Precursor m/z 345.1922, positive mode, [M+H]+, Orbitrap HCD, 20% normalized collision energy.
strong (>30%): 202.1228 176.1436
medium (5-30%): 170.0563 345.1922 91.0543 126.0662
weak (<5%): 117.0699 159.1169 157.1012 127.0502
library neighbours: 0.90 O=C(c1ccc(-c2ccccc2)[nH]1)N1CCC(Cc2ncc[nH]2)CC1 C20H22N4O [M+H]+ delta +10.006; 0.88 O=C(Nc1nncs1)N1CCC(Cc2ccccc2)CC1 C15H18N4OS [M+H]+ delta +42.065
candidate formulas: C17H32Cl2F2 (0.0 ppm), C18H24N4O3 (+0.2 ppm), C14H29FO8 (+0.8 ppm), C14H28F3N2O2P (+2.5 ppm), C15H25FN4O4 (-3.1 ppm); 23 CHNOPSFCl formulas within 5 ppm
formula: C18H24N4O3
precursor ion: C18H25N4O3+
rdbe: 9
smiles: O=C(NCCN1C(=O)CNC1=O)N1CCC(Cc2ccccc2)CC1
name: 4-benzyl-N-[2-(2,5-dioxoimidazolidin-1-yl)ethyl]piperidine-1-carboxamide
